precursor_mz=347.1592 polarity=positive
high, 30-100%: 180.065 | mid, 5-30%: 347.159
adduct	[M+H]+
neutral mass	346.1529
formula	C18H22N2O5
fragments	180.065 C9H10NO3+
groups	amide; methoxy; benzene ring; pyridine
smiles	COc1ccccc1OCCNC(=O)Cn1cc(OC)c(=O)cc1C
instrument	Orbitrap ID-X
collision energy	15% (normalized)
